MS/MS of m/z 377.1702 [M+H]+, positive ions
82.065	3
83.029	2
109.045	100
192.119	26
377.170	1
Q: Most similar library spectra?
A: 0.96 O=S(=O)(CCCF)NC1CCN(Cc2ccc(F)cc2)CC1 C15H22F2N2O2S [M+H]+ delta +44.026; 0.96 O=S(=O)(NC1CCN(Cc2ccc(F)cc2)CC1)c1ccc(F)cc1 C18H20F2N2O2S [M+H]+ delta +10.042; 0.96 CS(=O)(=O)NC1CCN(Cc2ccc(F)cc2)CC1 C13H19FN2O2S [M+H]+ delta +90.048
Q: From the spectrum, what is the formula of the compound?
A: C20H25FN2O2S
Q: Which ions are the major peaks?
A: 192.119 C12H15FN+, 109.045 C7H6F+
Q: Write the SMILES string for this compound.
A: CCc1ccc(S(=O)(=O)NC2CCN(Cc3ccccc3F)CC2)cc1
Q: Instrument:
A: Bruker timsTOF Pro 2
Q: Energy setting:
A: 40 eV
Q: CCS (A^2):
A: 189.0
